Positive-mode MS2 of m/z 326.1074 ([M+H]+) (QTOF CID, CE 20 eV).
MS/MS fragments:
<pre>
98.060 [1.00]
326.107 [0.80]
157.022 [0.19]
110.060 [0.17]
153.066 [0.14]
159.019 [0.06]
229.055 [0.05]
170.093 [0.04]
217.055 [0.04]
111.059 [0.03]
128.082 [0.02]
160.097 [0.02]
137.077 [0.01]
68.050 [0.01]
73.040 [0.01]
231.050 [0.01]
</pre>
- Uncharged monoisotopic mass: 325.0993
- Precursor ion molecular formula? C15H18ClFN3O2+
- Which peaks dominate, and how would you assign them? 229.055 C10H11ClFN2O+, 217.055 C9H11ClFN2O+, 170.093 C7H12N3O2+, 157.022 C8H7ClF+, 153.066 C7H9N2O2+, 110.060 C6H8NO+, 98.060 C5H8NO+
- Looking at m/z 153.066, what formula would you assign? C7H9N2O2+
- If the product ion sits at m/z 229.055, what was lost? C5H7NO
- What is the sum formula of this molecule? C15H17ClFN3O2
- rdbe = 8
- Detected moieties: urea; benzene ring; aryl fluoride; aryl chloride
- Annotated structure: Cc1noc(C)c1CNC(=O)NC(C)c1ccc(F)c(Cl)c1
